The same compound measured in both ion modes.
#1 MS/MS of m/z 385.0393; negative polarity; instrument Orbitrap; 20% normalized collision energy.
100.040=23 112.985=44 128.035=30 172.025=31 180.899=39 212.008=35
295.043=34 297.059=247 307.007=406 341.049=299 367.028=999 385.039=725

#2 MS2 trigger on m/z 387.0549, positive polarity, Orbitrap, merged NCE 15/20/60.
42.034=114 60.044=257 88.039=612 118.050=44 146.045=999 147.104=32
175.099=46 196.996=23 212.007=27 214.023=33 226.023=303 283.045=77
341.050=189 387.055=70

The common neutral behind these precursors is 386.0466 from 385.0393 as [M-H]-, 386.0476 from 387.0549 as [M+H]+.
- Elemental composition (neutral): C15H19BrN2O5
- What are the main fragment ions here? from the [M-H]- precursor, 367.028 C15H16BrN2O4-; 341.049 C14H18BrN2O3-; 307.007 C13H12BrN2O2-; 297.059 C13H18BrN2O-; 212.008 C9H11BrN-
- Assigned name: Mebrofenin
- Canonical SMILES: Cc1cc(C)c(NC(=O)CN(CC(=O)O)CC(=O)O)c(C)c1Br
